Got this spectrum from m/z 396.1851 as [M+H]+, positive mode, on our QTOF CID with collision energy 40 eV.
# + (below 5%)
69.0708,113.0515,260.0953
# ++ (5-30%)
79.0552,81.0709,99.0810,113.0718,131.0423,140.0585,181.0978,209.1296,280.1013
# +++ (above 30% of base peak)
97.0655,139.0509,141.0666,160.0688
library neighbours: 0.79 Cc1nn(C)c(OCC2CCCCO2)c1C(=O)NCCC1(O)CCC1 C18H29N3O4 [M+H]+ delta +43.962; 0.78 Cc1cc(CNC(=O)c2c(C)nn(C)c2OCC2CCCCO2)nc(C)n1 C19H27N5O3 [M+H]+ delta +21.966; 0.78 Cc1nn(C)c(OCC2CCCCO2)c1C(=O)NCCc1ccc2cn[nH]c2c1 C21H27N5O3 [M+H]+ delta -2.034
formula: C18H23F2N5O3
fragments: 160.0688 C6H8F2N3+, 99.0810 C6H11O+, 97.0655 C6H9O+
smiles: Cc1nn(C)c(OCC2CCCCO2)c1C(=O)NCc1nccc(C(F)F)n1
